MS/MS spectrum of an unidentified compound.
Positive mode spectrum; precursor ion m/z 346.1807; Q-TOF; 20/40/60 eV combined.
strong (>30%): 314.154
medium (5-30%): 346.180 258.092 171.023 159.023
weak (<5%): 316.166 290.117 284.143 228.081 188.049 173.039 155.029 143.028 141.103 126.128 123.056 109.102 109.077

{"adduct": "[M+H]+", "neutral_mass": "345.1722", "precursor_ion": "C15H28N3O4S+", "fragments": "314.154 C14H24N3O3S+; 258.092 C10H16N3O3S+; 228.081 C9H14N3O2S+", "neutral_losses": "CH4O (methanol) to 314.154", "formula": "C15H27N3O4S", "rdbe": "4", "groups": "methoxy; sulfonamide; pyrazole", "smiles": "COCn1nc(C)c(S(=O)(=O)NC2CC(C)(C)OC2(C)C)c1C"}
